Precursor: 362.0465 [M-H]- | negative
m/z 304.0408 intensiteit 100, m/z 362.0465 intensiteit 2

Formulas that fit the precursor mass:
C14H11FN5O4P (+1.4 ppm), C14H18ClNO6S (-1.5 ppm), C12H12ClF2N5O4 (-2.2 ppm), C11H15ClF4N3O2P (+3.1 ppm); 63 CHNOPSFCl formulas within 5 ppm
So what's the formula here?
C14H18ClNO6S
Write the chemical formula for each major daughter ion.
304.0408 C12H15ClNO4S-
Moieties:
carboxylic acid, methoxy, sulfonamide, benzene ring, aryl chloride
What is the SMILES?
COC1CC(N(C)S(=O)(=O)c2ccc(OCC(=O)O)c(Cl)c2)C1
Which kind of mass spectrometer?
Orbitrap ID-X
CE:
NCE 15%
